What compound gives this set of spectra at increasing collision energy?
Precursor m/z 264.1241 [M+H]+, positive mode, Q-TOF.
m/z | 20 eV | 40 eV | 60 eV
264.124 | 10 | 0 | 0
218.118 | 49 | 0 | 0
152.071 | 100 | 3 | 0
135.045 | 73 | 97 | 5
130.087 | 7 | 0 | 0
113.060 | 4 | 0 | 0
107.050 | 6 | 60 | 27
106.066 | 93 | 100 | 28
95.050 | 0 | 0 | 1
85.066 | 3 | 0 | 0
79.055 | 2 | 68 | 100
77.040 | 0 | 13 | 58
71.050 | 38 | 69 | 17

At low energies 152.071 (C8H10NO2+) dominates the spectrum; 79.055 (C6H7+) does so at high energies.
Main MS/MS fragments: 218.118 C13H16NO2+, 152.071 C8H10NO2+, 135.045 C8H7O2+, 107.050 C7H7O+, 106.066 C7H8N+, 79.055 C6H7+, 77.040 C6H5+, 71.050 C4H7O+
Which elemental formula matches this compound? C14H17NO4
Report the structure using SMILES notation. O=C(CC1CCCO1)NC(C(=O)O)c1ccccc1
